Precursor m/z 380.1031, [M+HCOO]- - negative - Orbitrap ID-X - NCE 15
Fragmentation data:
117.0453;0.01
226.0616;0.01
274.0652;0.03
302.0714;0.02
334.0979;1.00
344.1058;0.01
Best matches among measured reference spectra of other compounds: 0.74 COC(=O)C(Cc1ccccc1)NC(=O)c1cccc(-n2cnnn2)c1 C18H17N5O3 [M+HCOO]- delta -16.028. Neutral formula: C14H17N5O3S. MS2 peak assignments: 334.0979 C14H16N5O3S-. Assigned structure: COC(=O)C(CCSC)NC(=O)c1ccc(-n2cnnn2)cc1.
